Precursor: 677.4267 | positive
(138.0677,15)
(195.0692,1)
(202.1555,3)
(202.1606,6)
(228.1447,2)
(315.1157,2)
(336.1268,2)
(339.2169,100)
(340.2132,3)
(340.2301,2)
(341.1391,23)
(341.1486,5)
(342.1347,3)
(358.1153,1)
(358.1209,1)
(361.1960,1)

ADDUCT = [2M+H]+
FORMULA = C20H26N4O
SMILES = Cc1nn(C)c(N)c1C(=O)N1CCCC1C1CCCc2ccccc21
NAME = 1,3-dimethyl-4-[2-(1,2,3,4-tetrahydronaphthalen-1-yl)pyrrolidine-1-carbonyl]-1H-pyrazol-5-amine
INSTRUMENT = Bruker timsTOF Pro 2
COLLISION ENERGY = stepped 20/40/60 eV
CCS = 251.8
